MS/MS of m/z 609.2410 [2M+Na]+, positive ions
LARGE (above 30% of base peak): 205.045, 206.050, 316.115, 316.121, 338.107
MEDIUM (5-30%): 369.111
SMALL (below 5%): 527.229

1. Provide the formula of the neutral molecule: C15H19NO5
2. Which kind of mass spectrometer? Bruker timsTOF Pro 2
3. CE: 40 eV
4. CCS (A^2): 239.1
